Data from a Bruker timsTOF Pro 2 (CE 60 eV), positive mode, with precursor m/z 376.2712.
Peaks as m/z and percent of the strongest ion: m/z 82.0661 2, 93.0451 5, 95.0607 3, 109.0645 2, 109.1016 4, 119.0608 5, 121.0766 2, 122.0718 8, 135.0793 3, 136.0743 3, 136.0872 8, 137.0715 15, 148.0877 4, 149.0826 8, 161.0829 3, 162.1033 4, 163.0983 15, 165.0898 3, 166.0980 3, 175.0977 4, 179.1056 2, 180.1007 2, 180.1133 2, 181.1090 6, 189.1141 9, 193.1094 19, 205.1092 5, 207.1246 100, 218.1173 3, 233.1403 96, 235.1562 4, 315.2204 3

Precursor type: [M+H]+
How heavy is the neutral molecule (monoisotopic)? 375.2634
Precursor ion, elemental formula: C20H34N5O2+
Q: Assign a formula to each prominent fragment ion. 233.1403 C12H17N4O+; 207.1246 C10H15N4O+; 193.1094 C9H13N4O+
Assign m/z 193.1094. C9H13N4O+
Loss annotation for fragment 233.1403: C8H17NO
Elemental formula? C20H33N5O2
What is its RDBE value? 7
Groups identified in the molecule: alcohol, tertiary amine, piperazine, morpholine, pyrimidine
Library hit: 4-methyl-1-({4-[6-(morpholin-4-yl)pyrimidin-4-yl]piperazin-1-yl}methyl)cyclohexan-1-ol
In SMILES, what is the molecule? CC1CCC(O)(CN2CCN(c3cc(N4CCOCC4)ncn3)CC2)CC1
